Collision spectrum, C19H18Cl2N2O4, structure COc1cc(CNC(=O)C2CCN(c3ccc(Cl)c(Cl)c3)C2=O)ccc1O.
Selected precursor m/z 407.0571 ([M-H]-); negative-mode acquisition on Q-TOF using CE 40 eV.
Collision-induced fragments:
136.040  15 (C7H6NO2-) / 159.973  100 (C6H4Cl2N-) / 183.972  6 (C8H4Cl2N-) /
200.004  43 (C9H8Cl2N-) / 227.016  72 (C10H9Cl2N2-) / 227.999  40 (C10H8Cl2NO-)
